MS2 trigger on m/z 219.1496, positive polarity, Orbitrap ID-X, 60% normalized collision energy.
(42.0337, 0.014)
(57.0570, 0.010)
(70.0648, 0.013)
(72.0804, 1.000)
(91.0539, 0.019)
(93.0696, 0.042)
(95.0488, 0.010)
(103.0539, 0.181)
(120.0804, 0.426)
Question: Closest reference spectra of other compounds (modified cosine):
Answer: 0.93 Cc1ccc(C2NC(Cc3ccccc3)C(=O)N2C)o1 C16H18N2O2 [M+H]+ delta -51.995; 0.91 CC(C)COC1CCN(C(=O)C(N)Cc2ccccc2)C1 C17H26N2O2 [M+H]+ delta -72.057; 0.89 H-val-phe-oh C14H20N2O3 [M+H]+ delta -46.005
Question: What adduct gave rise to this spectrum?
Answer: [M+H]+
Question: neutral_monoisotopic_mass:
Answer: 218.1419
Question: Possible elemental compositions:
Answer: C13H18N2O (+1.9 ppm), C10H19FN2O2 (-3.4 ppm)
Question: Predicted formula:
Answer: C13H18N2O
Question: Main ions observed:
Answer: 120.0804 C8H10N+, 103.0539 C8H7+, 93.0696 C7H9+, 72.0804 C4H10N+
Question: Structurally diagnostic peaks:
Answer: 120.0804 = phenylalanine immonium
Question: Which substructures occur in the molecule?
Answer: lactam, secondary amine, benzene ring
Question: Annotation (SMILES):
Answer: CN1C(=O)C(Cc2ccccc2)NC1(C)C
